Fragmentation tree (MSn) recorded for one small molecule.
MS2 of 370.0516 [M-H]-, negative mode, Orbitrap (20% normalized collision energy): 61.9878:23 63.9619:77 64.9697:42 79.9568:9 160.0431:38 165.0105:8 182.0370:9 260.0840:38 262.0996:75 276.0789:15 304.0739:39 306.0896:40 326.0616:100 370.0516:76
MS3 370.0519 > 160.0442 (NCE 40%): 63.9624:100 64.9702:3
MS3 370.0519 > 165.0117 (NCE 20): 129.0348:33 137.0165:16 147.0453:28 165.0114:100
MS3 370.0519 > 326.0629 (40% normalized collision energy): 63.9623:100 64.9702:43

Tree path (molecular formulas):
C16H17ClNO5S- -(C10H7ClO3)-> C6H10NO2S-
C16H17ClNO5S- -(C7H11NO4S)-> C9H6ClO-
C16H17ClNO5S- -(CO2)-> C15H17ClNO3S-
Question: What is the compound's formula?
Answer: C16H18ClNO5S
Question: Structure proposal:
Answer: O=C(O)C1CCS(=O)(=O)C12CN(C(=O)CCc1ccccc1Cl)C2
